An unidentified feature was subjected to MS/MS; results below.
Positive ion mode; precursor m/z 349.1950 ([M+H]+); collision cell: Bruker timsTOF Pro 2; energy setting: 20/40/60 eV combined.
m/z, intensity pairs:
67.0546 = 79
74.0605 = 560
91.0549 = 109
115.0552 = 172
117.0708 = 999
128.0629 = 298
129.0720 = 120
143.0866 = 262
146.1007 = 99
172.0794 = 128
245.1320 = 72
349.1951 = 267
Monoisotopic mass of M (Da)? 348.1871
Parent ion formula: C19H29N2O2S+
Which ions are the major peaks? 143.0866 C11H11+; 128.0629 C10H8+; 117.0708 C9H9+; 115.0552 C9H7+; 74.0605 C3H8NO+
Peak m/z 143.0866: C11H11+
Lost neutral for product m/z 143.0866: C8H18N2O2S
Hallmark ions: 91.0549 = benzyl/tropylium
Which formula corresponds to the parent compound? C19H28N2O2S
Top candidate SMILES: CCSC1CCC(NC(=O)NC2CCOC(c3ccccc3)C2)C1
Identify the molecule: 3-[3-(ethylsulfanyl)cyclopentyl]-1-(2-phenyloxan-4-yl)urea
